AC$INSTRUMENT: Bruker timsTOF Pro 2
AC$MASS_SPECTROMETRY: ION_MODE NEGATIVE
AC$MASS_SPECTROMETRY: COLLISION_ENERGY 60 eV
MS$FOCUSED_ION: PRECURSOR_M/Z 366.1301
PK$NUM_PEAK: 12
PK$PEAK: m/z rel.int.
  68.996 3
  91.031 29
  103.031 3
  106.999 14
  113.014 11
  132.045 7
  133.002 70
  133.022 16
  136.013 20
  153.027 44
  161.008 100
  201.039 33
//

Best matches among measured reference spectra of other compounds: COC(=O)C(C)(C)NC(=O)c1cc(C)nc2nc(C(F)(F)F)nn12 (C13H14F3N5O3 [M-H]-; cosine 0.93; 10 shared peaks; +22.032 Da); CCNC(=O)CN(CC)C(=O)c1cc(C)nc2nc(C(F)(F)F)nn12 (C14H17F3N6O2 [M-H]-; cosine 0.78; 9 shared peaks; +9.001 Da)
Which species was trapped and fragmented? [M-H]-
Formula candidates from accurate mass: C14H23F2N3O4S (-1.0 ppm), C15H16F3N7O (+1.5 ppm), C14H27Cl2N5S (+2.6 ppm), C14H26FN3O3S2 (-7.0 ppm), C21H22NO3P (+9.9 ppm); 88 CHNOPSFCl formulas within 10 ppm
So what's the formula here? C15H16F3N7O
Give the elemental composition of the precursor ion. C15H15F3N7O-
Which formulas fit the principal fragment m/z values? 201.039 C7H4F3N4-
Propose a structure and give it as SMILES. c1(CCCNC(=O)c2cc(C)nc3nc(C(F)(F)F)nn23)cnn(C)c1
